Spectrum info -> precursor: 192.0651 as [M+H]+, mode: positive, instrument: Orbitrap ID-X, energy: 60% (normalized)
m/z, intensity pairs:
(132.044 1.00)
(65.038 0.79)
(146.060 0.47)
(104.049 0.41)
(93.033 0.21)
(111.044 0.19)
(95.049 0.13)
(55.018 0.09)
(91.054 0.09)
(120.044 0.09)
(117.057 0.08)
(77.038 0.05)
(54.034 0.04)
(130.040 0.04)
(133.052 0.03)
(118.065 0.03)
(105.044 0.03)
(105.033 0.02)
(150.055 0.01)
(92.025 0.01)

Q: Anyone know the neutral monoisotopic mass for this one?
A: 191.0582
Q: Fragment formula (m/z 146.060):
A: C9H8NO+
Q: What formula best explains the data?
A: C10H9NO3
Q: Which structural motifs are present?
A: carboxylic acid, benzene ring
Q: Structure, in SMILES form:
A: O=C(O)CCc1nc2ccccc2o1
